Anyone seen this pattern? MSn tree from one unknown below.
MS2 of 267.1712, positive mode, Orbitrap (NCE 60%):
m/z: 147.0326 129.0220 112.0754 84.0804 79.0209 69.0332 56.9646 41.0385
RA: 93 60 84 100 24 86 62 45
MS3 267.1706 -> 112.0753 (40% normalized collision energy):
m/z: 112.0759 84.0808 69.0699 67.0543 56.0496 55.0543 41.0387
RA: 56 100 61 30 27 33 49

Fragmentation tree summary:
C14H23N2O3+ -(C8H13NO2)-> C6H10NO+
1. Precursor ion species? [M+H-H2O]+
2. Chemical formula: C14H24N2O4
3. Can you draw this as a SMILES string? CC(O)(CO)CNC(=O)C1CCCN(C(=O)C2CC2)C1
